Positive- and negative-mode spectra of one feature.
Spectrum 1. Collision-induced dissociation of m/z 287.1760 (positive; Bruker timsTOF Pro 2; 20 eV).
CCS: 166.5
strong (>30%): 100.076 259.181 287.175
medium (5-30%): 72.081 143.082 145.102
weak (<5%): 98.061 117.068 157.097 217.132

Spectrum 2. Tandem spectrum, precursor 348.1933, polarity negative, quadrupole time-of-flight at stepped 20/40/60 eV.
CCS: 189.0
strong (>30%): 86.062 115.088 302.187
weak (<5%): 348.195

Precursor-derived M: 303.1953 from 287.1760 as [M+H-NH3]+, 303.1951 from 348.1933 as [M+HCOO]-.
{"formula": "C17H25N3O2", "fragments": "from the [M+H-NH3]+ precursor, 259.181 C16H23N2O+; 145.102 C11H13+; 143.082 C6H11N2O2+; 100.076 C5H10NO+; 72.081 C4H10N+", "smiles": "CC1(CNC(=O)NCC(C)(C)C(N)=O)Cc2ccccc2C1"}
